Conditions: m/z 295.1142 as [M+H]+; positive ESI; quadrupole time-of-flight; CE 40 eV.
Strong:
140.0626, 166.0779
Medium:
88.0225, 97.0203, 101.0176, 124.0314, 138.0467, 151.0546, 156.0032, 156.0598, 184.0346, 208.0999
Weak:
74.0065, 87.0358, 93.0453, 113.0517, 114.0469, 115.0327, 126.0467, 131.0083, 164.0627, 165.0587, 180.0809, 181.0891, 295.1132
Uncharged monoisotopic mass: 294.1063
The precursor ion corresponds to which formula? C12H16FN6S+
Major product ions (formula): 166.0779 C8H9FN3+, 156.0598 C6H10N3S+, 140.0626 C6H7FN3+, 101.0176 C3H5N2S+, 97.0203 C4H2FN2+
Assign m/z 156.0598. C6H10N3S+
Which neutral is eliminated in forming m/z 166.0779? C4H7N3S
Formula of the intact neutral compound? C12H15FN6S
Q: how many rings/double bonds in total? 8
Key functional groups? aniline nitrogen; piperazine; pyrimidine; aryl fluoride
Identify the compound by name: 4-[4-(3-ethyl-1,2,4-thiadiazol-5-yl)piperazin-1-yl]-6-fluoropyrimidine
Top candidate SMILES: CCc1nsc(N2CCN(c3cc(F)ncn3)CC2)n1
